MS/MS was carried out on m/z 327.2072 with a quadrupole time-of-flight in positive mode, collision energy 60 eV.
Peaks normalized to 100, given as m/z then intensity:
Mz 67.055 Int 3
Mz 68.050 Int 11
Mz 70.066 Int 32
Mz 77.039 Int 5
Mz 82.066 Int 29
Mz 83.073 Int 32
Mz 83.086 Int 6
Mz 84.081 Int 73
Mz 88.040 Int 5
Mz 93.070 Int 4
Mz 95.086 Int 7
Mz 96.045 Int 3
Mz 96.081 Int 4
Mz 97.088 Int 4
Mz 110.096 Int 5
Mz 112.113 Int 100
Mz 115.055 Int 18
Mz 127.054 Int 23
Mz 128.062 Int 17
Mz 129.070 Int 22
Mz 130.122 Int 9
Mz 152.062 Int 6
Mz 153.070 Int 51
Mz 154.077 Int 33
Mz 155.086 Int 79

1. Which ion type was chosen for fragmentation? [M+H]+
2. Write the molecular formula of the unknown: C20H26N2O2
3. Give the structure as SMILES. C(=O)(NCCc1ccc2ccccc2c1)N1CCCC(C(C)O)C1
4. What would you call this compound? 3-(1-hydroxyethyl)-N-[2-(naphthalen-2-yl)ethyl]piperidine-1-carboxamide
